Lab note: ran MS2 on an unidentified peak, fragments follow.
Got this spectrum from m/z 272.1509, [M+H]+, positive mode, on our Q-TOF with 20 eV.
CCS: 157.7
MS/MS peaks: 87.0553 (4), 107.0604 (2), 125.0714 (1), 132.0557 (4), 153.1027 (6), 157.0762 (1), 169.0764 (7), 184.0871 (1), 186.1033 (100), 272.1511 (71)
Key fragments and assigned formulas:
186.1033 C11H12N3+, 169.0764 C11H9N2+, 153.1027 C8H13N2O+, 132.0557 C7H6N3+, 87.0553 C3H7N2O+
Calculated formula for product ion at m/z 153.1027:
C8H13N2O+
To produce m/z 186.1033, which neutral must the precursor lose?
C3H6N2O
Formula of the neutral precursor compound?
C14H17N5O
Equivalents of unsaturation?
9
Record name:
3-[4-(2-oxoimidazolidin-1-yl)piperidin-1-yl]pyridine-2-carbonitrile
Translate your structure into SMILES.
N#Cc1ncccc1N1CCC(N2CCNC2=O)CC1
